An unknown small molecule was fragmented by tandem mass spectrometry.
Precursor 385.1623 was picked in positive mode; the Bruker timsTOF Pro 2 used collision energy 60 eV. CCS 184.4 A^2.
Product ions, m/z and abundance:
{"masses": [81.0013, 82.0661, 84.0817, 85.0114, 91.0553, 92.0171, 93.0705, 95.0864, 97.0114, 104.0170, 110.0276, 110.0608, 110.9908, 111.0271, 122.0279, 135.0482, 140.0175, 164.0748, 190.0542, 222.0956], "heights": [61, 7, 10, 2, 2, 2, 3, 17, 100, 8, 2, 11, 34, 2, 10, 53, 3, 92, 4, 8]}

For [M+H]+ the neutral molecule weighs 385.1623 - 1.0073 = 384.1550.
Got 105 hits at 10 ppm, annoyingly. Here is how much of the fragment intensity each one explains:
C13H23F3N6O2S -1.3 ppm, 100%
C16H22F2N6OS +1.7 ppm, 100%
C18H28N2O3S2 +2.3 ppm, 100%
C14H27F2N4O2PS -2.6 ppm, 99%
Rather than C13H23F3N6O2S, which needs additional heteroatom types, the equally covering C18H28N2O3S2 is selected (+2.3 ppm, RDBE 6).
Major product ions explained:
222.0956 C12H16NOS+, loss of C6H13NO2S
164.0748 C6H14NO2S+, loss of C12H15NOS
135.0482 C5H11O2S+, loss of C13H18N2OS
122.0279 C3H8NO2S+, loss of C15H21NOS
110.0608 C6H8NO+, loss of C12H21NO2S2
97.0114 C5H5S+, loss of C13H24N2O3S
95.0864 C7H11+, loss of C11H18N2O3S2
84.0817 C5H10N+, loss of C13H19NO3S2
81.0013 CH5O2S+, loss of C17H24N2OS
Fragment-to-structure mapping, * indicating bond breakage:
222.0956 *C(=O)NCC1(c2cccs2)CCCCC1
164.0748 *N1CCS(=O)(=O)CC(C)C1
95.0864 *CC1(*)CCCCC1
Output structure CC1CN(C(=O)NCC2(c3cccs3)CCCCC2)CCS(=O)(=O)C1, formula C18H28N2O3S2.
Some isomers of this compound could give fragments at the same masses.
